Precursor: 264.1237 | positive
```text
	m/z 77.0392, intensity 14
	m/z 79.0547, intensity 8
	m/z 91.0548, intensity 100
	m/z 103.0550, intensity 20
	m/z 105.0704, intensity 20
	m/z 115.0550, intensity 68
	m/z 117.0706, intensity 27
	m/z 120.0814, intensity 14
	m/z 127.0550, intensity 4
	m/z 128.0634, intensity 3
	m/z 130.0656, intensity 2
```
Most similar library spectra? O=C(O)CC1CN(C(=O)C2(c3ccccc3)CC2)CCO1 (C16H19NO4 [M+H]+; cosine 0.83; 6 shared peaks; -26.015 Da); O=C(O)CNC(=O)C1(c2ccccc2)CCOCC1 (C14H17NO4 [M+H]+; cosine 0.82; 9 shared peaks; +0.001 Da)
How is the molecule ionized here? [M+H]+
Possible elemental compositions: C7H14F5N5 (-1.9 ppm), C14H17NO4 (+2.5 ppm), C15H13N5 (-2.6 ppm), C12H22FNS2 (-5.1 ppm), C15H18FNS (+7.7 ppm); 15 CHNOPSFCl formulas within 10 ppm
Neutral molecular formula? C14H17NO4
Diagnostic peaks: 77.0392 = phenyl
Q: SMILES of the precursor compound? c1ccccc1C1(C)CC(=O)N(CC(O)CO)C1=O
MS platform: Bruker timsTOF Pro 2
Which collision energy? 60 eV
CCS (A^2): 158.8
